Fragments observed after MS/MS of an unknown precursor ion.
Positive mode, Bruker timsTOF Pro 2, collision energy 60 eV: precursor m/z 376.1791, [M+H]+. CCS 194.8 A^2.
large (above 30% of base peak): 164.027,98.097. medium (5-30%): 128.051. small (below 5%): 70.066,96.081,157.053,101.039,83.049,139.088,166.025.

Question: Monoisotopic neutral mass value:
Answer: 375.1714
Question: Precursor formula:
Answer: C20H27ClN3O2+
Question: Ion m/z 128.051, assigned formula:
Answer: C9H6N+
Question: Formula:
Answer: C20H26ClN3O2
Question: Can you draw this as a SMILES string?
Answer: O=C(Cc1c[nH]c2cc(Cl)ccc12)NC1CCN(CC2CCOC2)CC1
Question: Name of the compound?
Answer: 2-(6-chloro-1H-indol-3-yl)-N-{1-[(oxolan-3-yl)methyl]piperidin-4-yl}acetamide
